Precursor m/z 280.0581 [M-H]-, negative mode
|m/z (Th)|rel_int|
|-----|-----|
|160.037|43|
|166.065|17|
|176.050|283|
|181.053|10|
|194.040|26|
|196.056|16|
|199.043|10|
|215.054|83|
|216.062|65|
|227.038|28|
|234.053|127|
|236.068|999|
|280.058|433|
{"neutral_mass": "281.0664", "formula": "C14H10F3NO2", "neutral_losses": "CO2 (carbon dioxide) to 236.068; CH2O2 (formic acid (or H2O + CO)) to 234.053", "class": "Benzoic acids and derivatives", "smiles": "O=C(O)c1ccccc1Nc1cccc(C(F)(F)F)c1", "name": "flufenamic acid", "instrument": "Orbitrap ID-X", "collision_energy": "stepped or merged NCE 20/30/60"}
